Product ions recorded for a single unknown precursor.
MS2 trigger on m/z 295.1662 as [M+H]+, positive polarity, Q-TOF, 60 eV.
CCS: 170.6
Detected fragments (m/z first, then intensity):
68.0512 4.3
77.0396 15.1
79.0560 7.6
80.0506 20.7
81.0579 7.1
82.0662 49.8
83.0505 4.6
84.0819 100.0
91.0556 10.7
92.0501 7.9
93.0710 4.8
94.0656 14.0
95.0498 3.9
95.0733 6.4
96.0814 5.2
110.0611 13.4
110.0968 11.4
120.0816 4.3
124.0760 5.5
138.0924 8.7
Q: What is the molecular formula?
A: C15H22N2O4
Q: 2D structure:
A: O=C(O)C1(C)CCN(C(=O)Cc2c(CC)noc2CC)C1
